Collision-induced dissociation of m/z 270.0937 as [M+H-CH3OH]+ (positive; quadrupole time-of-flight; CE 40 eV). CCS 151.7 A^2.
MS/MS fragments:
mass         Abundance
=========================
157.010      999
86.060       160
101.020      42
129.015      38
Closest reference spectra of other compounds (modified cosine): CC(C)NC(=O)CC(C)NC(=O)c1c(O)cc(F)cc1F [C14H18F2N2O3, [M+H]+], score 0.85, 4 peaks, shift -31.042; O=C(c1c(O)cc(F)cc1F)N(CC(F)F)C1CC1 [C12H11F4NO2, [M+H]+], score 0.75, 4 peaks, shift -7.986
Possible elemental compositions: C14H17F2NO4 (+0.2 ppm), C11H22Cl2FN3O (+0.8 ppm), C8H21FN5O2PS (-3.7 ppm); 37 CHNOPSFCl formulas within 10 ppm
Chemical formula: C14H17F2NO4
Key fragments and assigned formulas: 157.010 C7H3F2O2+; 129.015 C6H3F2O+; 101.020 C5H3F2+; 86.060 C4H8NO+
What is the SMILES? COCCC1COCCN1C(=O)c1ccc(O)c(F)c1F
Can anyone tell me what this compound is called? 2,3-difluoro-4-[3-(2-methoxyethyl)morpholine-4-carbonyl]phenol
